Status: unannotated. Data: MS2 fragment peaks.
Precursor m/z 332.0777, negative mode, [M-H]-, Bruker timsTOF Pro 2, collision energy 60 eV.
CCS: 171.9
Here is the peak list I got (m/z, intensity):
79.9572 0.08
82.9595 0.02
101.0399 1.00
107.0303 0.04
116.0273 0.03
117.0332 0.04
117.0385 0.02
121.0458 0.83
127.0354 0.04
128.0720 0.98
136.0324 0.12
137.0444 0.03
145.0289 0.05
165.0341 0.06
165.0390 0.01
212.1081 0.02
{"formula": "C14H17F2NO4S", "smiles": "O=C(O)C1CCCCN1S(=O)(=O)Cc1ccc(C(F)F)cc1"}
